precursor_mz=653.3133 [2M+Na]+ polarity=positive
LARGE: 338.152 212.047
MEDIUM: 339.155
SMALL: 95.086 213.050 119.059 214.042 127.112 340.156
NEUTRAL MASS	315.1617
FORMULA	C14H25N3O3S
FRAGMENTS	119.059 C5H8N2Na+; 95.086 C7H11+
SMILES	COC1(C)CC(N(C)S(=O)(=O)c2cn(C)c(C)n2)C1(C)C
INSTRUMENT	Bruker timsTOF Pro 2
COLLISION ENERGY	60 eV
CCS	253.7
